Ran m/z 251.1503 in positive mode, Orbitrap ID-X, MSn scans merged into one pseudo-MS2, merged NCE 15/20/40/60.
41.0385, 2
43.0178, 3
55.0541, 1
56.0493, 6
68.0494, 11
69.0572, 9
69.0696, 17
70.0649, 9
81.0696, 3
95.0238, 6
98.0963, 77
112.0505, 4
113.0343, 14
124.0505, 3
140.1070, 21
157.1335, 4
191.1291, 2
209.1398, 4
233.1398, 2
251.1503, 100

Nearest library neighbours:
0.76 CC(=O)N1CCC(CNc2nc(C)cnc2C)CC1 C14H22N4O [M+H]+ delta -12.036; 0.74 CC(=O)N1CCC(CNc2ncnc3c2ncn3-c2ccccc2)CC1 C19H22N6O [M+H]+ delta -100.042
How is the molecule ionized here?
[M+H]+
Q: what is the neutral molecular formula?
C12H18N4O2
Propose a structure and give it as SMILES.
CC(=O)N1CCC(NC(=O)c2cnc[nH]2)C(C)C1
